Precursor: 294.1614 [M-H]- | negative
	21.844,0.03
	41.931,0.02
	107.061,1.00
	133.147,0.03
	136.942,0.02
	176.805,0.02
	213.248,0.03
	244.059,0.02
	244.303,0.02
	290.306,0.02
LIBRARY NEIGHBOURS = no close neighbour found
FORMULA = C18H21N3O
FRAGMENTS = 107.061 C6H7N2-
SMILES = Cc1cnccc1NC(=O)NC1CC(C)(C)c2ccccc21
INSTRUMENT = Bruker timsTOF Pro 2
COLLISION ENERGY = 20/40/60 eV combined
CCS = 188.6
